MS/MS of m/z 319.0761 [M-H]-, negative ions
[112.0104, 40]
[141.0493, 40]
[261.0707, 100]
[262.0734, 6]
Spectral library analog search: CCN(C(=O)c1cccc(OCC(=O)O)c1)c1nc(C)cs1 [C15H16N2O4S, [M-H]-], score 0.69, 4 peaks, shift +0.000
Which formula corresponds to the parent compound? C15H16N2O4S
Precursor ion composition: C15H15N2O4S-
Inferred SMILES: CCN(C(=O)c1ccc(OCC(=O)O)cc1)c1nc(C)cs1
Which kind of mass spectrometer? Bruker timsTOF Pro 2
Collision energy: stepped 20/40/60 eV
Collision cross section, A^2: 183.6
